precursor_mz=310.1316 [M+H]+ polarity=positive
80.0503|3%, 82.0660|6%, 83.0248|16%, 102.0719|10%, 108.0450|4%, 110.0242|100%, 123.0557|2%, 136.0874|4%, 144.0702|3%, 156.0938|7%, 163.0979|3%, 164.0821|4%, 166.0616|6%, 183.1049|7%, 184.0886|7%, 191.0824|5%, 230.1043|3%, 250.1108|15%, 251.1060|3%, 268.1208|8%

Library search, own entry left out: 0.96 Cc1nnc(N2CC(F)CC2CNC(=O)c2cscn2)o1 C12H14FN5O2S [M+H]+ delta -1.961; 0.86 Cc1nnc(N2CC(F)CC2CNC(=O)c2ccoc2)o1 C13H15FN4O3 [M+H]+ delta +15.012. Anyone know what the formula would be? C13H16FN5O3. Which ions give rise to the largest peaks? 250.1108 C11H13FN5O+, 110.0242 C5H4NO2+, 102.0719 C5H9FN+. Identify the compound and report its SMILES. C1C(F)CC(CNC(=O)c2ncoc2C)N1c1nnc(C)o1. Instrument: Bruker timsTOF Pro 2. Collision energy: 40 eV. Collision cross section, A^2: 167.9.
